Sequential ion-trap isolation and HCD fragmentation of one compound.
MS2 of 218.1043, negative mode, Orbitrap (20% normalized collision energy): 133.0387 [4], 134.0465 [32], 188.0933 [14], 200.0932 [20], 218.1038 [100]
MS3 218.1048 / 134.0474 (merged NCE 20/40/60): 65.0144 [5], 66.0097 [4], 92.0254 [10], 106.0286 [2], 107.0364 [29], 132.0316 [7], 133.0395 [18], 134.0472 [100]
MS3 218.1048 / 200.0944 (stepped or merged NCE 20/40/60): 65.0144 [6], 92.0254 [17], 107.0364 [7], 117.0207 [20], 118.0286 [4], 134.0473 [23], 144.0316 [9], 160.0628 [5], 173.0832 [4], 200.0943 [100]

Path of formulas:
C10H12N5O-, minus C5H8O gives C5H4N5-
C10H12N5O-, minus H2O gives C10H10N5-
1. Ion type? [M-H]-
2. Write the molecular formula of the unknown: C10H13N5O
3. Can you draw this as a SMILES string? CC(=CCNc1ncnc2nc[nH]c12)CO
4. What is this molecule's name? trans-Zeatin
